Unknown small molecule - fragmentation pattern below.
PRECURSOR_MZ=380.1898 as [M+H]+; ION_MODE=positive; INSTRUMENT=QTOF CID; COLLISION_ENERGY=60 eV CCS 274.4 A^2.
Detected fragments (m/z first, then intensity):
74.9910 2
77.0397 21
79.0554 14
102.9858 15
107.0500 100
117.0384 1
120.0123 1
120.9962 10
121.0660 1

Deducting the [M+H]+ adduct from the precursor gives 380.1898 - 1.0073 = 379.1825 Da.
formula_candidates=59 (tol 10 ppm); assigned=C20H29NO4S; error=+2.1 ppm; rdbe=7
So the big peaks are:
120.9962 C3H5O3S+, loss of C17H25NO
107.0500 C7H7O+, loss of C13H23NO3S
102.9858 C3H3O2S+, loss of C17H27NO2
79.0554 C6H7+, loss of C14H23NO4S
77.0397 C6H5+, loss of C14H25NO4S; phenyl
Compound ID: 3-(cyclopentanesulfonyl)-N-{[2-(cyclopentyloxy)phenyl]methyl}propanamide; molecular formula C20H29NO4S; SMILES O=C(CCS(=O)(=O)C1CCCC1)NCc1ccccc1OC1CCCC1
